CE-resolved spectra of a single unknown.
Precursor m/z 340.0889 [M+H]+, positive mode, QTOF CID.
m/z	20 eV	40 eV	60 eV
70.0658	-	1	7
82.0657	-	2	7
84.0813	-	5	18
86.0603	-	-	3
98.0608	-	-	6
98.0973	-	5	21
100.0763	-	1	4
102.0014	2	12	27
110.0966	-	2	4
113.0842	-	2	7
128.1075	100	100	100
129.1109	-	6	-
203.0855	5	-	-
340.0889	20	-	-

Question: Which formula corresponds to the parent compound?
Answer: C15H18ClN3O2S
Question: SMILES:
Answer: CC1CN(CCSc2nnc(-c3ccccc3Cl)o2)CCO1
